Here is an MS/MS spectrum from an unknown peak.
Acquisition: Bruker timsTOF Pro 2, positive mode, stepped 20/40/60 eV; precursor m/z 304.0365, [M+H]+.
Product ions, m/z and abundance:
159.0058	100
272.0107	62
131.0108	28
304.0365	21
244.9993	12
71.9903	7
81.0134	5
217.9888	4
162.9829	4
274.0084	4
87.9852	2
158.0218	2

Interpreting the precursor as [M+H]+ gives M = 304.0365 - 1.0073, i.e. 303.0292 Da.
Mass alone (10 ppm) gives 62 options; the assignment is C11H8F3N3O2S, error +1.0 ppm, RDBE 8.
So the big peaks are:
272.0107 C10H5F3N3OS+, loss of methanol (CH4O)
159.0058 C7H2F3O+, loss of C4H7N3OS
131.0108 C6H2F3+, loss of C5H7N3O2S
Fragment-to-structure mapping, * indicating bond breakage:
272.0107 *Cc1nsc(NC(=O)c2cc(F)c(F)cc2F)n1
159.0058 *C(=O)c1cc(F)c(F)cc1F
131.0108 *c1cc(F)c(F)cc1F
Here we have 2,4,5-trifluoro-N-[3-(methoxymethyl)-1,2,4-thiadiazol-5-yl]benzamide, C11H8F3N3O2S, whose SMILES is Fc1cc(C(=O)Nc2nc(COC)ns2)c(F)cc1F.
